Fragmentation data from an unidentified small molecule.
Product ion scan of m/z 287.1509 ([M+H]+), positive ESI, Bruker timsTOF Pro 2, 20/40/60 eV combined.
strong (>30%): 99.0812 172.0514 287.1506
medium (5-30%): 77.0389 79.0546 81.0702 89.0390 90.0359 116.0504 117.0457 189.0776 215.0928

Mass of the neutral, [M+H]+ basis: 287.1509 - 1.0073 = 286.1436 Da
Within 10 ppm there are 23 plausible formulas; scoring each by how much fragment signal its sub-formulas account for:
C7H20ClFN8O +1.3 ppm, 72%
C15H18N4O2 +2.3 ppm, 100%
C8H15FN10O +7.7 ppm, 100%
C8H23FN6S2 +9.3 ppm, 60%
Equal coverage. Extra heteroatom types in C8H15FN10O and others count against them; C15H18N4O2 stands (+2.3 ppm, RDBE 9).
Product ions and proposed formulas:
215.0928 C11H11N4O+, loss of C4H8O
189.0776 C9H9N4O+, loss of C6H10O
172.0514 C9H6N3O+, loss of C6H13NO
99.0812 C6H11O+, loss of C9H8N4O
90.0359 C6H4N+, loss of C9H15N3O2
81.0702 C6H9+, loss of C9H10N4O2
79.0546 C6H7+, loss of C9H12N4O2
77.0389 C6H5+, loss of C9H14N4O2; phenyl
Candidate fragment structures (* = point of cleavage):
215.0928 *C(C)NC(=O)c1cnn(-c2ccccc2)n1
189.0776 *NC(=O)c1cnn(-c2ccccc2)n1
172.0514 *C(=O)c1cnn(-c2ccccc2)n1
99.0812 *C(C)C1CCCO1
ID: c1cccc(-n2ncc(C(=O)NC(C)C3CCCO3)n2)c1  FORMULA: C15H18N4O2
